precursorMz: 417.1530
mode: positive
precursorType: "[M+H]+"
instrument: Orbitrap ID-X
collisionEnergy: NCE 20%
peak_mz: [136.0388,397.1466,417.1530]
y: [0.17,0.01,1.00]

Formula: C21H19F3N4O2. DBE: 13. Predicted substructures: amide; methoxy; benzene ring; pyridine; pyrazole; trifluoromethyl. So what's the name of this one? 2-METHOXY-5-{2-[4-(TRIFLUOROMETHYL)PHENYL]-4H,5H,6H,7H,8H-PYRAZOLO[1,5-A][1,4]DIAZEPINE-5-CARBONYL}PYRIDINE. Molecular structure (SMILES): COc1ccc(C(=O)N2CCCn3nc(-c4ccc(C(F)(F)F)cc4)cc3C2)cn1.
